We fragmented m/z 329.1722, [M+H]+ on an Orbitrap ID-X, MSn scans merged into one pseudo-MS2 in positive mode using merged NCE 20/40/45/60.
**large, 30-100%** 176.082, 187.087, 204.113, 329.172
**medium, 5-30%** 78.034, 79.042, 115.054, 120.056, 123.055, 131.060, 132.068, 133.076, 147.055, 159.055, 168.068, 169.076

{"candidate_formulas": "C16H20N6O2 (+0.5 ppm), C11H21ClN10 (+3.1 ppm), C14H30FO3PS (+3.6 ppm), C11H20F4N6O (+4.4 ppm); 21 CHNOPSFCl formulas within 5 ppm", "formula": "C16H20N6O2", "fragments": "204.113 C11H14N3O+; 187.087 C11H11N2O+; 176.082 C9H10N3O+", "smiles": "CNC(=O)c1ccn(C2CCCN(c3ccncc3C(N)=O)C2)n1"}
